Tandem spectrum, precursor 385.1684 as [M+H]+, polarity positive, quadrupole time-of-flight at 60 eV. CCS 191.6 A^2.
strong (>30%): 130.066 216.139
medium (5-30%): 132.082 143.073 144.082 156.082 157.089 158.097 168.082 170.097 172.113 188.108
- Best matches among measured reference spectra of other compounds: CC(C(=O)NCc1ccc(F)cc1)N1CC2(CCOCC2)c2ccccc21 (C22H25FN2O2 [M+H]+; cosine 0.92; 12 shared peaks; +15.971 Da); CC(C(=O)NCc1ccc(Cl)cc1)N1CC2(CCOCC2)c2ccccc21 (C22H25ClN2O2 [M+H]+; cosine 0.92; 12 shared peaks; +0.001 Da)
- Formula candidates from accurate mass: C22H25ClN2O2 (+1.7 ppm), C15H27F2N2O5P (-3.8 ppm), C16H20N10S (+4.7 ppm); 95 CHNOPSFCl formulas within 10 ppm
- Molecular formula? C22H25ClN2O2
- Peak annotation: 216.139 C14H18NO+; 144.082 C10H10N+; 130.066 C9H8N+
- What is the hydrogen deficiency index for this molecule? 11
- Proposed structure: CC(C(=O)NCc1ccccc1Cl)N1CC2(CCOCC2)c2ccccc21
